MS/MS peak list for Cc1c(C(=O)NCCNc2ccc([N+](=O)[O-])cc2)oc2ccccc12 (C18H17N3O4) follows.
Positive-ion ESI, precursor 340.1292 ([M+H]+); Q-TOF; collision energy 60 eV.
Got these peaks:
159.0452:100 103.0552:67 77.0390:26 131.0500:11 115.0552:9 105.0582:4 117.0581:3 102.0477:3 118.0656:3 119.0736:3 202.0863:3 91.0550:2
CCS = 187.9
